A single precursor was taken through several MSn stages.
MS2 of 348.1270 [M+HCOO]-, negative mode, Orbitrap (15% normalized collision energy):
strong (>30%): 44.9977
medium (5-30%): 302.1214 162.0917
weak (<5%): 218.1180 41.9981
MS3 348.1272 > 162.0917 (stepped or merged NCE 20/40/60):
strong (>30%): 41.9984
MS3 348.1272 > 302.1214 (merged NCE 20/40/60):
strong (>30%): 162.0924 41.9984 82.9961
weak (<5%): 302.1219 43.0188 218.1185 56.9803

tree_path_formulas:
C18H22NO4S- -(C8H10O3S)-> C10H12NO-
C18H22NO4S- -(CH2O2)-> C17H20NO2S-
1. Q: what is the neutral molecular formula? C17H21NO2S
2. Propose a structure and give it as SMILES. CCC(C(=O)NCCC(O)c1cccs1)c1ccccc1
